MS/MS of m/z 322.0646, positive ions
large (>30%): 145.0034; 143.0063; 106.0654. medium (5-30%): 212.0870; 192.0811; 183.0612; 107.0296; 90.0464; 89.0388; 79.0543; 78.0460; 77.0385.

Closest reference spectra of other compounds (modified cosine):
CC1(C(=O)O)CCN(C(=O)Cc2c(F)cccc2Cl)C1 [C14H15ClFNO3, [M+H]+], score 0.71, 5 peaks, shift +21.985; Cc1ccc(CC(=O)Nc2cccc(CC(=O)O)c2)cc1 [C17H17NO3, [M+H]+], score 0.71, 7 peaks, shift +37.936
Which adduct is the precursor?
[M+H]+
Neutral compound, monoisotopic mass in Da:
321.0568
Formula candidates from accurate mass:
C15H5F2N7 (-0.4 ppm), C10H21Cl2NO4S (+1.5 ppm), C16H13ClFNO3 (+1.6 ppm), C14H9F2N3O4 (+3.8 ppm), C12H17FNO4PS (-8.3 ppm); 77 CHNOPSFCl formulas within 10 ppm
Which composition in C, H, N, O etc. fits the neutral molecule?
C16H13ClFNO3
For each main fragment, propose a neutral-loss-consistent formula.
212.0870 C14H11FN+; 143.0063 C7H5ClF+; 107.0296 C7H4F+; 106.0654 C7H8N+; 90.0464 C7H6+; 79.0543 C6H7+; 78.0460 C6H6+; 77.0385 C6H5+
Notes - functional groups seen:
carboxylic acid, amide, benzene ring, aryl fluoride, aryl chloride
Q: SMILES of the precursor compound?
O=C(O)Cc1cccc(NC(=O)Cc2c(F)cccc2Cl)c1
Instrument:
Bruker timsTOF Pro 2
Energy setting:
60 eV
CCS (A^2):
168.6
